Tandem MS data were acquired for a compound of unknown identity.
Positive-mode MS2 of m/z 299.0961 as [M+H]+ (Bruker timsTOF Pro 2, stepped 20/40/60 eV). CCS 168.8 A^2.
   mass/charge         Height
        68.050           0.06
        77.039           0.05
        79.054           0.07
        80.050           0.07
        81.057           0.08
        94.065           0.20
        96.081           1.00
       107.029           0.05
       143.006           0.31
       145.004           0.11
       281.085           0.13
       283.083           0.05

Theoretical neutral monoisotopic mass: 298.0884. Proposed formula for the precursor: C14H17ClFN2O2+. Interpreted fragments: 143.006 C7H5ClF+; 96.081 C6H10N+; 94.065 C6H8N+. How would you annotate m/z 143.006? C7H5ClF+. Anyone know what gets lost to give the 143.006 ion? C7H12N2O2. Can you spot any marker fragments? 77.039 = phenyl. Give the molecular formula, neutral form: C14H16ClFN2O2. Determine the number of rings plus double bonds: 7. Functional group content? alcohol; urea; benzene ring; pyrrolidine; aryl fluoride; aryl chloride. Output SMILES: O=C(NCc1ccc(Cl)cc1F)N1CC(O)C2(CC2)C1.
